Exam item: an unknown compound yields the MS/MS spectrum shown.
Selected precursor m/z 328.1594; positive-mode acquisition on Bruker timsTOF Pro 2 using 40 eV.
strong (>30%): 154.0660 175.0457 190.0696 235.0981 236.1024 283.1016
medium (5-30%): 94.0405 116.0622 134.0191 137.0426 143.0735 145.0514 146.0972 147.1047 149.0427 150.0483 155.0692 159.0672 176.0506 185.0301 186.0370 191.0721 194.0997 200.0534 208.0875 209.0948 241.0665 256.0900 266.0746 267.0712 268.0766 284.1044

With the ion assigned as [M+H]+, the free molecule has mass 328.1594 - 1.0073 = 327.1521.
Accurate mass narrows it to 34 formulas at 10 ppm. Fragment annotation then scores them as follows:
C17H21N5S +1.1 ppm, 88%
C16H25NO4S +5.2 ppm, 63%
C13H21N5O5 -6.6 ppm, 61%
C10H26N5O3PS +8.3 ppm, 61%
C17H26FNS2 +9.3 ppm, 64%
A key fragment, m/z 159.0672, matches C8H7N4+ derived from C17H21N5S and has no counterpart in C17H26FNS2.
C17H21N5S was retained as the molecular formula: +1.1 ppm, RDBE 10, best fragment agreement.
Annotated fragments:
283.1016 C15H15N4S+, loss of dimethylamine or ethylamine (C2H7N)
268.0766 C14H12N4S+, loss of C3H10N
235.0981 C14H11N4+, loss of C3H11NS
190.0696 C11H12NS+, loss of C6H10N4
175.0457 C10H9NS+, loss of C7H13N4
149.0427 C9H9S+, loss of C8H13N5
147.1047 C10H13N+, loss of C7H9N4S
Interpreted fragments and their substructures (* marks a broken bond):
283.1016 *C(CNc1ccnc2ccnn12)c1ccc(SC)cc1
268.0766 *Sc1ccc(C(*)CNc2ccnc3ccnn23)cc1
235.0981 *c1ccc(C(*)CNc2ccnc3ccnn23)cc1
149.0427 *CC(*)c1ccc(SC)cc1
Identified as n12nccc1nccc2NCC(c1ccc(SC)cc1)N(C)C (molecular formula C17H21N5S).
